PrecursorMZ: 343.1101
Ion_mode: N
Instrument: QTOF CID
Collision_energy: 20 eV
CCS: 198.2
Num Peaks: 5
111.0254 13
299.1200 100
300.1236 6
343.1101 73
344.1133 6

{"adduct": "[M-H]-", "formula": "C18H17FN2O4", "precursor_ion": "C18H16FN2O4-", "fragments": "299.1200 C17H16FN2O2-, 111.0254 C6H4FO-", "smiles": "O=C(O)c1ccc(C(=O)N2CCC(Oc3ccc(F)cc3)CC2)cn1"}
